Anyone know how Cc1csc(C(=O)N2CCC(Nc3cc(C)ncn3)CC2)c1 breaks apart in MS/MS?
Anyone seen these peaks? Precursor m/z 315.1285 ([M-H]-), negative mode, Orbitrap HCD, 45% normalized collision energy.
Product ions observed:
<mz>41.9980 97.0111 108.0561 134.0716 162.1027</mz>
<intensity>0.21 0.36 1.00 0.29 0.13</intensity>
<ion>"CNO-" "C5H5S-" "C5H6N3-" "C7H8N3-" "C9H12N3-"</ion>
